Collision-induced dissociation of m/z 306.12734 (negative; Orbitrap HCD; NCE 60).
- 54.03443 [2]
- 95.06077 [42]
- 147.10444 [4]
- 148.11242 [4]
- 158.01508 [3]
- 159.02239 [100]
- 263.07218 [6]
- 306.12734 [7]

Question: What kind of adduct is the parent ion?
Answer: [M-H]-
Question: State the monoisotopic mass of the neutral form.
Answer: 307.1354
Question: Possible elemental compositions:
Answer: C8H18FN9OS (+2.3 ppm), C15H21N3O2S (-2.7 ppm), C16H22NO3P (+2.9 ppm), C23H17N (-4.8 ppm); 16 CHNOPSFCl formulas within 5 ppm
Question: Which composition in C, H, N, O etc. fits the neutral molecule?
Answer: C15H21N3O2S
Question: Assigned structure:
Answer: CCCCc1ccc(NS(=O)(=O)c2cn(C)nc2C)cc1
